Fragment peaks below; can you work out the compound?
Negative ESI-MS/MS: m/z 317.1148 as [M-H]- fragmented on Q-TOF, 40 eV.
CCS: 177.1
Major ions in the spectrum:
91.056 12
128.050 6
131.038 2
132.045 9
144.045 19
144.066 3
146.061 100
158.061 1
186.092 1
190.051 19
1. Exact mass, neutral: 318.1216
2. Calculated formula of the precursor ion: C16H17N2O5-
3. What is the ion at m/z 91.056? C7H7-
4. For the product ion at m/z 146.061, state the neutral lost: C7H9NO4
5. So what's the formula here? C16H18N2O5
6. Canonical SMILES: O=C(O)CC1CN(C(=O)CN2Cc3ccccc3C2=O)CCO1
